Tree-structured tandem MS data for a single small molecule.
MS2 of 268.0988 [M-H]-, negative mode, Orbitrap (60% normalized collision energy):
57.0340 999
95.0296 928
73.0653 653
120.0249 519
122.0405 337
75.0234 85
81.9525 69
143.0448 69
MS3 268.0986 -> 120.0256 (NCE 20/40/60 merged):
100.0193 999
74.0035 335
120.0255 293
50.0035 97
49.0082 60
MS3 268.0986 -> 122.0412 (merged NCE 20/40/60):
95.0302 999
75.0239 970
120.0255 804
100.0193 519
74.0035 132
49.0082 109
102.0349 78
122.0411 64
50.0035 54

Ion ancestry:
C13H15FNO4- -(C6H12O4)-> C7H3FN-
C13H15FNO4- -(C6H10O4)-> C7H5FN-
1. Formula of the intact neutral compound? C13H16FNO4
2. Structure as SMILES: CC(C)(C)OC(=O)NC(C(=O)O)c1cccc(F)c1
3. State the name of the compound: boc-(r)-2-amino-2-(3-fluorophenyl)acetic acid
